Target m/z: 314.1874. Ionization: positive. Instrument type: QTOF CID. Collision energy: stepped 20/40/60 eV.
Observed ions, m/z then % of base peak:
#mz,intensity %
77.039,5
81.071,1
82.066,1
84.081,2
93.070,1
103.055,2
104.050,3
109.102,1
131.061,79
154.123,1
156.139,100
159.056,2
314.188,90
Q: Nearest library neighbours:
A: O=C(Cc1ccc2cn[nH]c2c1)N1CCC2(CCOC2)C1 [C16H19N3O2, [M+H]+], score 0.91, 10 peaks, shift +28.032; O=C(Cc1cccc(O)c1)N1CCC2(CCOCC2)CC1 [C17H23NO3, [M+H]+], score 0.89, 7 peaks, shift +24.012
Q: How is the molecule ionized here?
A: [M+H]+
Q: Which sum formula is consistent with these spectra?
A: C18H23N3O2
Q: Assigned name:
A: 2-(1H-indazol-5-yl)-1-[4-(oxolan-3-yl)piperidin-1-yl]ethan-1-one
Q: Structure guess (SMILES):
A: O=C(Cc1ccc2[nH]ncc2c1)N1CCC(C2CCOC2)CC1
